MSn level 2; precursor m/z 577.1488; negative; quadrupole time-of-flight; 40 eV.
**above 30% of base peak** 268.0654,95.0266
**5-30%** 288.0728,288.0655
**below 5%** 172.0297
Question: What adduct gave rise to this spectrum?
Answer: [2M-H]-
Question: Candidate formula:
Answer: C10H10F3N5O2
Question: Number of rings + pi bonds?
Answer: 7
Question: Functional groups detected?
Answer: amide, imidazole, pyrazole, trifluoromethyl
Question: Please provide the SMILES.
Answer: c1cn(CC(F)(F)F)nc1C(=O)NCc1c[nH]c(=O)[nH]1
